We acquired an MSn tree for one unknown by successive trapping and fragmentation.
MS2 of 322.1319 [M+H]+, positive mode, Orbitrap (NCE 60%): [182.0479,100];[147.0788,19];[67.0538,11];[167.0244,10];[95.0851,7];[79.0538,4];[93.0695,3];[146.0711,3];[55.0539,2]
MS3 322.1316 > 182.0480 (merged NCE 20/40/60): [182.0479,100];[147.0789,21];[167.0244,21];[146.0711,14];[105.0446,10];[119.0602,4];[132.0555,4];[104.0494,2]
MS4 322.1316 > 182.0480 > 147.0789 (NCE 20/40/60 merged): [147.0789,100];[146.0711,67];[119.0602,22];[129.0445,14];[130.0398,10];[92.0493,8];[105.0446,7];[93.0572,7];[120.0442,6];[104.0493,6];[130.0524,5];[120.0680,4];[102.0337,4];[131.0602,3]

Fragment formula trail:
C16H21ClN3O2+ -(C8H12O2)-> C8H9ClN3+ -(Cl)-> C8H9N3+
formula: C16H20ClN3O2
smiles: Cn1c(NC(=O)CCC2CCOCC2)nc2c(Cl)cccc21
